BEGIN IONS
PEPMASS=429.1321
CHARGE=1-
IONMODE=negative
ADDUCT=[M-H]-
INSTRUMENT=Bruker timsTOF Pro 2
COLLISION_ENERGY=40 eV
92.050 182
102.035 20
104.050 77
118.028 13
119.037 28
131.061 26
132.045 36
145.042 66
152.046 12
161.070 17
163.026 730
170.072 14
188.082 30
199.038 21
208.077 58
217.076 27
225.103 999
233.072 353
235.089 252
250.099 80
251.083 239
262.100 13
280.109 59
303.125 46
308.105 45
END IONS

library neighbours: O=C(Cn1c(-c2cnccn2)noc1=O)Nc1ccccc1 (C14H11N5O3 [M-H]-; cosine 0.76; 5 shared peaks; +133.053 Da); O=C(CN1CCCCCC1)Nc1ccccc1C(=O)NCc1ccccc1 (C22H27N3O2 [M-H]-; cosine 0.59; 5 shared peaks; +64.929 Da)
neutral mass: 430.1390
formula: C22H18N6O4
fragments: 251.083 C15H11N2O2-; 235.089 C15H11N2O-; 233.072 C15H9N2O-; 225.103 C14H13N2O-; 163.026 C6H3N4O2-
groups: amide; benzene ring; pyrimidine
smiles: c1ccnc(-c2noc(=O)n2CC(=O)Nc2ccccc2C(=O)NCc2ccccc2)n1
